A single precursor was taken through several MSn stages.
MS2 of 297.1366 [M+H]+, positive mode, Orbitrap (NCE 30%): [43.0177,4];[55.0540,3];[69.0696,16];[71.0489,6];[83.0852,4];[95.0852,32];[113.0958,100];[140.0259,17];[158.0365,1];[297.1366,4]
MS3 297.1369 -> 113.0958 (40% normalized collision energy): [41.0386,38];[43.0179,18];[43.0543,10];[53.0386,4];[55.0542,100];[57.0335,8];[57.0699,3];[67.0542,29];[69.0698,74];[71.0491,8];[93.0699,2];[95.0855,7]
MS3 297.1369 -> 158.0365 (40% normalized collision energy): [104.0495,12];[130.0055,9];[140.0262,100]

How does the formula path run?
C15H22ClN2O2+ -(C8H9ClN2O)-> C7H13O+
FORMULA	C15H21ClN2O2
SMILES	CCC1(C(=O)NC(C)c2ccc(Cl)cn2)CCOCC1
